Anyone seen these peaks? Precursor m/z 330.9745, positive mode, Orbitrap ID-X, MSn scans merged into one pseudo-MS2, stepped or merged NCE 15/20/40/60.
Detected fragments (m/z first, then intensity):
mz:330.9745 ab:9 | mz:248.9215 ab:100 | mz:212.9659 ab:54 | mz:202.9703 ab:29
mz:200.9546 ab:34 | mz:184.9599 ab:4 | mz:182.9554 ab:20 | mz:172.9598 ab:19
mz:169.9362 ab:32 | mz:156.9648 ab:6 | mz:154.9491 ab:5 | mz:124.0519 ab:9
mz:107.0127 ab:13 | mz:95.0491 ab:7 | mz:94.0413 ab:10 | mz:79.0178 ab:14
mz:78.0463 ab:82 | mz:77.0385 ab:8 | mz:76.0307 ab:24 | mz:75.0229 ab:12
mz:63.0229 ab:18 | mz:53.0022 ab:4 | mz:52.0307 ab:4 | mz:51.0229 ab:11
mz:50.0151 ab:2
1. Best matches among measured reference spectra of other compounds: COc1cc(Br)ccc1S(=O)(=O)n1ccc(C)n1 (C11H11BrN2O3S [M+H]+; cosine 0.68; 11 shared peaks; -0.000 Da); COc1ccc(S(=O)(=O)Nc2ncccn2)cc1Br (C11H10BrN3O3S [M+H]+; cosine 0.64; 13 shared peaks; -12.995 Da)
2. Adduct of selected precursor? [M+H]+
3. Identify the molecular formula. C11H11BrN2O3S
4. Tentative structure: COc1cc(S(=O)(=O)n2ccc(C)n2)ccc1Br
